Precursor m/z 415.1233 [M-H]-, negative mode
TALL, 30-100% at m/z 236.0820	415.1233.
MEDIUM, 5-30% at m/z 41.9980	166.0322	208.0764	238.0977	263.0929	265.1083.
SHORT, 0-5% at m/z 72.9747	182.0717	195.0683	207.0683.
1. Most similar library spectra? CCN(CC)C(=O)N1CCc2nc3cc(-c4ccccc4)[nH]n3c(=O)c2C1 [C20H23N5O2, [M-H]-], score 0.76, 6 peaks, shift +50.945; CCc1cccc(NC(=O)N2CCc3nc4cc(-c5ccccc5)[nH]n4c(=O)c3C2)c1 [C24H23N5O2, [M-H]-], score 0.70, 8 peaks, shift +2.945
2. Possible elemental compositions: C23H20N4O2S (-0.3 ppm), C21H22FN2O4P (+1.1 ppm), C13H29N4O5PS2 (-2.7 ppm), C14H28N2O8S2 (+4.5 ppm); 102 CHNOPSFCl formulas within 5 ppm
3. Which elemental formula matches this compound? C23H20N4O2S
4. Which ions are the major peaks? 265.1083 C15H13N4O-; 263.0929 C15H11N4O-; 236.0820 C14H10N3O-; 166.0322 C8H8NOS-; 41.9980 CNO-
5. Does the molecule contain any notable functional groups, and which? amide, thioether, benzene ring, pyrazole, pyrimidine
6. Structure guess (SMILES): O=C(CSc1ccccc1)N1CCc2nc3cc(-c4ccccc4)[nH]n3c(=O)c2C1
7. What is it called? 2-phenyl-7-[2-(phenylsulfanyl)acetyl]-5,6,7,8-tetrahydropyrazolo[1,5-a]pyrido[4,3-d]pyrimidin-9(1H)-one
8. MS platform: Orbitrap ID-X
9. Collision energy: stepped or merged NCE 20/45/60
